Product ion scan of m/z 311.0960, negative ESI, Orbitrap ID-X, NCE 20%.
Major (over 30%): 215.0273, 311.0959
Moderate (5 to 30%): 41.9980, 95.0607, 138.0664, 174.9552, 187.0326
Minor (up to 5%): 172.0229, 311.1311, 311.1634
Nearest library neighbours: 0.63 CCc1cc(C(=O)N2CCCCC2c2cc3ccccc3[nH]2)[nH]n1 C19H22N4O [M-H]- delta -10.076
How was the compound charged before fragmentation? [M-H]-
Formula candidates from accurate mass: C11H16F4N4S (+0.3 ppm), C15H18ClFN2O2 (-2.6 ppm), C8H17F5N4OS (-3.4 ppm), C16H16N4OS (-3.9 ppm), C17H22Cl2O (-4.8 ppm); 26 CHNOPSFCl formulas within 5 ppm
Give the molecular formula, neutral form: C16H16N4OS
Elucidated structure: Cc1cc(C(=O)NCc2cccnc2-c2ccsc2)n(C)n1
